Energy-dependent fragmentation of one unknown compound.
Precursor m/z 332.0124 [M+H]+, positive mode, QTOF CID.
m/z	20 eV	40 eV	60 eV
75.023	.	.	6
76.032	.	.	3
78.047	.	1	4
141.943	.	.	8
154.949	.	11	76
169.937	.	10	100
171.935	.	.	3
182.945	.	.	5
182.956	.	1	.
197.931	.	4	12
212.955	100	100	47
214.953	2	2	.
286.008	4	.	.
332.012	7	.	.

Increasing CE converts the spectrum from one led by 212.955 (C8H6BrO2+) to one led by 169.937 (C6H3BrO+).
- Which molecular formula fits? C12H14BrNO5
- Structure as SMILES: COc1cc(Br)ccc1C(=O)NCC(OC)C(=O)O
